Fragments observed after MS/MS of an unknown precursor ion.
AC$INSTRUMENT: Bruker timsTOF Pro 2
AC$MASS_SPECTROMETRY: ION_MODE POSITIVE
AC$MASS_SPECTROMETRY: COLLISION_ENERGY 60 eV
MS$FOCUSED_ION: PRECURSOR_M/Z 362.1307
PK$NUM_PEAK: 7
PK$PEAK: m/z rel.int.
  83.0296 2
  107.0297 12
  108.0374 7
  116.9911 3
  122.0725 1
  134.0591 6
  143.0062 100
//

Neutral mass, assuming [M+H]+: 362.1307 - 1.0073 = 361.1234 Da.
91 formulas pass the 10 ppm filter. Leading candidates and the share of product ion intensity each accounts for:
C15H22Cl2FN5 -0.6 ppm, 100%
C13H18ClF2N7O +1.3 ppm, 100%
C11H14F3N9O2 +3.2 ppm, 100%
C15H18F3N3O4 -4.2 ppm, 100%
C16H17ClFN7 +4.5 ppm, 100%
Tie-break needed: C16H17ClFN7 = C15H22Cl2FN5 on fragment coverage. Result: C16H17ClFN7 (+4.5 ppm, RDBE 11).
Reading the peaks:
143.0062 C7H5ClF+, loss of C9H13N7
108.0374 C7H5F+, loss of C9H13ClN7
107.0297 C7H4F+, loss of C9H14ClN7
Substructure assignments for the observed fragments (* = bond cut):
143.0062 *Cc1ccc(F)cc1Cl
108.0374 *Cc1ccc(F)cc1*
107.0297 *Cc1ccc(F)cc1*
Answer: C16H17ClFN7, Cn1nnc2c(N3CCN(Cc4ccc(F)cc4Cl)CC3)ncnc21
